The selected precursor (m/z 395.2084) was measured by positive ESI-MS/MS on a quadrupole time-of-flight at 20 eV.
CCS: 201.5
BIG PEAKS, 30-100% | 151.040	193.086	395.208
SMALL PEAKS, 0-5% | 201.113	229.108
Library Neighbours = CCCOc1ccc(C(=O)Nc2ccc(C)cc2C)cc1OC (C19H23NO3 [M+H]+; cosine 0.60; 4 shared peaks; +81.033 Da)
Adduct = [M+H]+
Candidate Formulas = C22H26N4O3 (+1.6 ppm), C10H26F4N10S (+3.2 ppm), C13H31N8O2PS (-4.3 ppm), C17H32F2N4S2 (-6.4 ppm); 72 CHNOPSFCl formulas within 10 ppm
Formula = C22H26N4O3
Rdbe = 12
Smiles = COc1cc(C(=O)N2CCC(c3nnc4ccccn34)CC2)ccc1OC(C)C
